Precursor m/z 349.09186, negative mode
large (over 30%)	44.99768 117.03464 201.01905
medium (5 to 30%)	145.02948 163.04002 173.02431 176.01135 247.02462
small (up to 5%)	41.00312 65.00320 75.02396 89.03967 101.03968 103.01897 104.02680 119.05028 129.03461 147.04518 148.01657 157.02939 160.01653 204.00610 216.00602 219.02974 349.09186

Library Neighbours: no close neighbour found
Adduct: [M+HCOO]-
Formula: C16H16O6
Fragments: 201.01905 C11H5O4-; 173.02431 C10H5O3-; 41.00312 C2HO-
Class: Phenylpropanoids and polyketides / Coumarins and derivatives
Np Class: Shikimates and Phenylpropanoids; Coumarins; Furocoumarins
Groups: alcohol, benzene ring, furan
Smiles: CC(C)(O)C(O)COc1c2ccoc2cc2oc(=O)ccc12
Name: Oxypeucedanin
Main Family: Apiaceae
Instrument: Orbitrap ID-X, MSn scans merged into one pseudo-MS2
Collision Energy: stepped or merged NCE 15/20/40/60
